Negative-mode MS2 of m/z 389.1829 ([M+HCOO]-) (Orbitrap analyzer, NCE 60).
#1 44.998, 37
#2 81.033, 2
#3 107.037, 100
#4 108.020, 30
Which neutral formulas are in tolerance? C18H24N4O3 (-0.4 ppm), C17H32Cl2F2 (-0.6 ppm), C11H30ClN6O2P (-2.7 ppm), C11H21FN10O2 (+4.1 ppm), C18H27ClF2N2 (+4.7 ppm); 22 CHNOPSFCl formulas within 5 ppm. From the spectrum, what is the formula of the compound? C18H24N4O3. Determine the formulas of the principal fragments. 107.037 C4H3N4-. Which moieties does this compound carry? urea, benzene ring, pyrazole. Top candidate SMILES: C1(n2cc(NC(=O)Nc3ccc(OCCCC)cc3)cn2)CCOC1.
